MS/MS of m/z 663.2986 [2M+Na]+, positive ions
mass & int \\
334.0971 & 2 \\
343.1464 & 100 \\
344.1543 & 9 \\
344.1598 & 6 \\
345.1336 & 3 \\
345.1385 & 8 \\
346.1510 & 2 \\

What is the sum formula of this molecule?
C17H24N2O2S
Formula, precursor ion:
C34H48N4NaO4S2+
How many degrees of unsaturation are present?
7
MS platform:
Bruker timsTOF Pro 2
Energy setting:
40 eV
CCS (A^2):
256.6
